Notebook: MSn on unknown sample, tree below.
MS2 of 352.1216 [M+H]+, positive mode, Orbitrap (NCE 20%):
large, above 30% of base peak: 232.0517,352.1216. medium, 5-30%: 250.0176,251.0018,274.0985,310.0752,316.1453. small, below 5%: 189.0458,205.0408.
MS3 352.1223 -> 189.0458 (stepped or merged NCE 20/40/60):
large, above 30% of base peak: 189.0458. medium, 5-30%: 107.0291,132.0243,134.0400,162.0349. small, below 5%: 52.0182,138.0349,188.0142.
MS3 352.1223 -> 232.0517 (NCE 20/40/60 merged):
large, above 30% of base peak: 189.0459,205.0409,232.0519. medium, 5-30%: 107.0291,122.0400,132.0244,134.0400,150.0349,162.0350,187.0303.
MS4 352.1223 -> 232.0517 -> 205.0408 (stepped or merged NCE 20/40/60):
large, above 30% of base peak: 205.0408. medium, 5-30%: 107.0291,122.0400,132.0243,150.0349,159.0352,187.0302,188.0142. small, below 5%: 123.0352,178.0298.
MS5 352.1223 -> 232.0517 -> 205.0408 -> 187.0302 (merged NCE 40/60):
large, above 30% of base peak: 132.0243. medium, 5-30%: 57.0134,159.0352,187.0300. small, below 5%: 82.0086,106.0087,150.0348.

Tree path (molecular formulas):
C17H20ClFN3O2+ -(C7H14ClNO)-> C10H6FN2O+
C17H20ClFN3O2+ -(C6H13Cl)-> C11H7FN3O2+ -(CHN)-> C10H6FN2O2+ -(H2O)-> C10H4FN2O+
1. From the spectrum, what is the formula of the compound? C17H19ClFN3O2
2. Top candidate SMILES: C(C)(C)N(C(=O)c1cc(F)ccc1Oc1cncnc1Cl)C(C)C
